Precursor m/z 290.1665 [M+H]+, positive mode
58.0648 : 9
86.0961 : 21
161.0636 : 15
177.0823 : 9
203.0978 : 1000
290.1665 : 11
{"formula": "C16H20FN3O", "precursor_ion": "C16H21FN3O+", "smiles": "c12ccc(F)cc1c(NC(C)C(=O)N(C)CC)cc(C)n2", "instrument": "Orbitrap ID-X", "collision_energy": "45% (normalized)"}
